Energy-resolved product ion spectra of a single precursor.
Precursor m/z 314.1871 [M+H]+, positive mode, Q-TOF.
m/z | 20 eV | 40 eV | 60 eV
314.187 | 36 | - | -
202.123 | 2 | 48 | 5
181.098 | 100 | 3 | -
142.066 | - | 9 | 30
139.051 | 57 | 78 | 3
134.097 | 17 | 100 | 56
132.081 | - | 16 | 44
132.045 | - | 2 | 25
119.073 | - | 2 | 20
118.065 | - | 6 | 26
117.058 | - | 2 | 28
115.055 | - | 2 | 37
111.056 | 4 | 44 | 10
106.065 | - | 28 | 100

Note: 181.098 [C9H13N2O2+] is the top peak at low CE, replaced by 106.065 [C7H8N+] once the energy is high.
1. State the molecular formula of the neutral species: C18H23N3O2
2. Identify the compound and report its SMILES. CC(C)c1noc(CCCC(=O)N2c3ccccc3CC2C)n1
3. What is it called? 1-(2-methyl-2,3-dihydro-1H-indol-1-yl)-4-[3-(propan-2-yl)-1,2,4-oxadiazol-5-yl]butan-1-one
